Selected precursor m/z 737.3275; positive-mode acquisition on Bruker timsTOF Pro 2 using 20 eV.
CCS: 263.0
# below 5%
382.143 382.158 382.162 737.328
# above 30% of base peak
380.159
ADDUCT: [2M+Na]+
FORMULA: C19H23N3O4
FRAGMENTS: 380.159 C19H23N3NaO4+
